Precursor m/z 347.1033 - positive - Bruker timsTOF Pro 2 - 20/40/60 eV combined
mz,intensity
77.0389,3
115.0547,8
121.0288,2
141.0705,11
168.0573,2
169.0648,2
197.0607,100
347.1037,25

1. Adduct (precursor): [M+H]+
2. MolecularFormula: C20H14N2O4
3. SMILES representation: O=C(Nc1ccc2oc(=O)[nH]c2c1)c1ccccc1Oc1ccccc1
